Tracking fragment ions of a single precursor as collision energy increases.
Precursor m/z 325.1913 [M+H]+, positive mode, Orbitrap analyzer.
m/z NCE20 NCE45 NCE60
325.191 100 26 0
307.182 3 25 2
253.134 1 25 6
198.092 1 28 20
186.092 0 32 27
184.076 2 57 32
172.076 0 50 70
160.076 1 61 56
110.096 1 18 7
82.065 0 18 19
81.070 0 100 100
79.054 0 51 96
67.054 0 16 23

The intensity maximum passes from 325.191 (C20H25N2O2+) at low energy to 81.070 (C6H9+) at high energy.
Q: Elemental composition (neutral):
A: C20H24N2O2
Q: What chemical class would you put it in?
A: Alkaloids and derivatives > Cinchona alkaloids
Q: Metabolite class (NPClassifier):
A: Alkaloids; Tryptophan alkaloids
Q: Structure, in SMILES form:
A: C=CC1CN2CCC1CC2C(O)c1ccnc2ccc(OC)cc12
